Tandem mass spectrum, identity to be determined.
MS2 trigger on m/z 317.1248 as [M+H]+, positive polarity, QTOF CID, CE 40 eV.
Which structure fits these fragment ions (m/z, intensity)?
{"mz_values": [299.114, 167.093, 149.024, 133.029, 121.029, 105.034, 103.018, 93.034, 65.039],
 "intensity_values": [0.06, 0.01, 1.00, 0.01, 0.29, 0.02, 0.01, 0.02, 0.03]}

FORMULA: C15H16N4O4
SMILES: c1cc(C(=O)N2CCCC(c3nc(=O)[nH][nH]3)C2)ccc1C(=O)O
NAME: 4-[3-(5-oxo-2,5-dihydro-1H-1,2,4-triazol-3-yl)piperidine-1-carbonyl]benzoic acid
